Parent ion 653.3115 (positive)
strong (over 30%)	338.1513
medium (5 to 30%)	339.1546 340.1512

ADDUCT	[2M+Na]+
FORMULA	C14H25N3O3S
INSTRUMENT	Bruker timsTOF Pro 2
COLLISION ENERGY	40 eV
CCS	267.6
